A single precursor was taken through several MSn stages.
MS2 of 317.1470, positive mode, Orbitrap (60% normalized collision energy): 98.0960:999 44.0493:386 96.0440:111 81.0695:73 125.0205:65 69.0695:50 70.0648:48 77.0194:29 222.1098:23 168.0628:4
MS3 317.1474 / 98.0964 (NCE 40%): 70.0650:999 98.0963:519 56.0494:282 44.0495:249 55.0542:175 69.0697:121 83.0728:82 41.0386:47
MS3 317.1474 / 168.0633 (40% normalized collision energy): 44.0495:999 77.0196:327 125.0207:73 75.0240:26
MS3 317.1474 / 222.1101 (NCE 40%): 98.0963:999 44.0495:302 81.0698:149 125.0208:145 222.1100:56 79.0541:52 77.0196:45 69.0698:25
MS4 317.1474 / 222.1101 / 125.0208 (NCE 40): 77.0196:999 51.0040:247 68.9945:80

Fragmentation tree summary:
C15H20F3N2O2+, minus C9H8F3NO2 gives C6H12N+
C15H20F3N2O2+, minus C9H11NO gives C6H9F3NO+
C15H20F3N2O2+, minus C5H5NO gives C10H15F3NO+, minus C6H11N gives C4H4F3O+
{"adduct": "[M+H]+", "formula": "C15H19F3N2O2", "smiles": "O=C(CCC(F)(F)F)N1CCCC(COc2ccncc2)C1"}
